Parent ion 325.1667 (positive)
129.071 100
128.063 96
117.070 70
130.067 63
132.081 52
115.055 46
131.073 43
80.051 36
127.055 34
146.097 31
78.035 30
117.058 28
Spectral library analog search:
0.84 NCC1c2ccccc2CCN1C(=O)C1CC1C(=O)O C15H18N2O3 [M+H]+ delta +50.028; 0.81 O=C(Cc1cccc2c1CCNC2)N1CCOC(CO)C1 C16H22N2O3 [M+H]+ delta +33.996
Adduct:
[M+H]+
Monoisotopic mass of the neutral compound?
324.1586
Which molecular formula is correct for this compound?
C18H20N4O2
List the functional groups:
amide; secondary amine; benzene ring; pyridine
What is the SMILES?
N1CCc2ccccc2C1CNC(=O)c1ccc(C(=O)NC)nc1
Instrument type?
Bruker timsTOF Pro 2
Collision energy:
60 eV
CCS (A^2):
184.7
